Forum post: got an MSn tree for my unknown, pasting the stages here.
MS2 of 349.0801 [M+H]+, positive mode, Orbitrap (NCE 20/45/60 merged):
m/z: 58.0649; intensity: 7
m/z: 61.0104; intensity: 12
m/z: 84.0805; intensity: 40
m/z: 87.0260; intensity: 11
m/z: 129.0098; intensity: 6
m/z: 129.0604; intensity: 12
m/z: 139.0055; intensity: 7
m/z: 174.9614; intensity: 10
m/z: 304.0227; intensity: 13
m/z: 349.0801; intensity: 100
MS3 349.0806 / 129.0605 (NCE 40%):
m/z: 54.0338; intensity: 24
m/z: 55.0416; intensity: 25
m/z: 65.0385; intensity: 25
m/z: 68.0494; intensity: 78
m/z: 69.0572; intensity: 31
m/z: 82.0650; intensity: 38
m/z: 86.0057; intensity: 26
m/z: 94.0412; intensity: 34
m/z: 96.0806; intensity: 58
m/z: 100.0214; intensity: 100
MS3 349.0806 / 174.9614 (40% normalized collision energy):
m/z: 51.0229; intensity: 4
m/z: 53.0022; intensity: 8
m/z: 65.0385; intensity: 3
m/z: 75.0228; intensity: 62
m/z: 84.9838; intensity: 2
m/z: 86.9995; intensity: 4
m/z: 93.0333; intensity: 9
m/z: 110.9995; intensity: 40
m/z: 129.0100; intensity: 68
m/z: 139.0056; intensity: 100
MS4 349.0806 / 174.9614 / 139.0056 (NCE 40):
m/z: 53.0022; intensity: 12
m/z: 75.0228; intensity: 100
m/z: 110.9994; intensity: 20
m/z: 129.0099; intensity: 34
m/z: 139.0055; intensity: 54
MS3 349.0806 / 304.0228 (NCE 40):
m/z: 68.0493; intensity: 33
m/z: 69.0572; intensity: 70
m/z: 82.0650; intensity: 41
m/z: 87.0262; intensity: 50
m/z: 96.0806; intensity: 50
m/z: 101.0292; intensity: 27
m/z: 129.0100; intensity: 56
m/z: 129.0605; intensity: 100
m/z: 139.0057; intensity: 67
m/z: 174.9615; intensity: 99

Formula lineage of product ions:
C14H22ClN2O2S2+, minus C8H11ClNO2S gives C6H11NS+
C14H22ClN2O2S2+, minus C8H18N2S gives C6H4ClO2S+
C14H22ClN2O2S2+, minus C2H7N gives C12H15ClNO2S2+
Q: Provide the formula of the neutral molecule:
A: C14H21ClN2O2S2
Q: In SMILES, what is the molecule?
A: CN(C)CC1CSCCCN1S(=O)(=O)c1cccc(Cl)c1
